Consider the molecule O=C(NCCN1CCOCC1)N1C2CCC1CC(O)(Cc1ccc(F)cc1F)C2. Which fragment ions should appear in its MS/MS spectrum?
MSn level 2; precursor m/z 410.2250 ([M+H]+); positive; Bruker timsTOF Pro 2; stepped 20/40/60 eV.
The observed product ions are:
strong (>30%): 410.2252 323.1568 254.1356 157.0978
medium (5-30%): 127.0359 114.0919 87.0555
weak (<5%): 219.0984 191.0667 113.0711 79.0543 70.0654
